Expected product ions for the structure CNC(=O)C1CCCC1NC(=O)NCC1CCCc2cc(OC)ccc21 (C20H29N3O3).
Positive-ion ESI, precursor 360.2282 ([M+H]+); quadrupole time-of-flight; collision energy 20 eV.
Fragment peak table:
{"ms2": {"112.0764": [69, "C6H10NO+"],"143.1187": [1000, "C7H15N2O+"],"169.0983": [367, "C8H13N2O2+"],"175.1126": [641, "C12H15O+"],"192.1393": [242, "C12H18NO+"],"329.1861": [706, "C19H25N2O3+"],"360.2293": [85, "C20H30N3O3+"]}}
CCS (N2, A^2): 178.3
